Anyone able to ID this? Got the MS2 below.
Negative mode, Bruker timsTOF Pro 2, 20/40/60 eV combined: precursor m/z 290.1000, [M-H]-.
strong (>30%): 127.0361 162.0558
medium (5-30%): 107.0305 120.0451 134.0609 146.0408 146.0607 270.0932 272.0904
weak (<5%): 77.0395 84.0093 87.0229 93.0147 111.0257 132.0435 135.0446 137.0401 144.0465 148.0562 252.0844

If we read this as [M-H]-, the neutral should be 290.1000 + 1.0073 = 291.1073 Da.
Formula: C16H15F2NO2, +0.7 ppm, RDBE 9 (one of 34 candidates at 10 ppm).
Fragment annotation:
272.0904 C16H12F2NO-, loss of water (H2O)
270.0932 C16H13FNO2-, loss of hydrogen fluoride (FH)
162.0558 C9H8NO2-, loss of C7H6F2
146.0607 C9H8NO-, loss of C7H6F2O
146.0408 C9H5FN-, loss of C7H9FO2
134.0609 C8H8NO-, loss of C8H6F2O
127.0361 C7H5F2-, loss of C9H9NO2
120.0451 C7H6NO-, loss of C9H8F2O
107.0305 C7H4F-, loss of C9H10FNO2
Matched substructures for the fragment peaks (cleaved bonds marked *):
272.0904 *C(CNC(=O)c1ccccc1)Cc1ccc(F)cc1F
162.0558 *C(O)CNC(=O)c1ccccc1
146.0607 *C(*)CNC(=O)c1ccccc1
134.0609 *CNC(=O)c1ccccc1
Structure: O=C(NCC(O)Cc1ccc(F)cc1F)c1ccccc1 (C16H15F2NO2).
